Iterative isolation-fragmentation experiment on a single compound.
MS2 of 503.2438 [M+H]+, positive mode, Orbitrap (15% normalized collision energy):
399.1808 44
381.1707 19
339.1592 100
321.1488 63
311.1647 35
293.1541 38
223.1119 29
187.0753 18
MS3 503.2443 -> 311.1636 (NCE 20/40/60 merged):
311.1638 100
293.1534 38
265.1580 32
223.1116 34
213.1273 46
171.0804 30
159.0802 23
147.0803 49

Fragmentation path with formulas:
C28H36FO7+ -(C8H13FO4)-> C20H23O3+
1. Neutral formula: C28H35FO7
2. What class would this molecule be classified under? Steroids and steroid derivatives / Pregnane steroids
3. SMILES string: C1CCC2(C1)OC1CC3C4CCC5=CC(=O)C=CC5(C)C4(F)C(O)CC3(C)C1(C(=O)COC(C)=O)O2
4. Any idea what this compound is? amcinonide
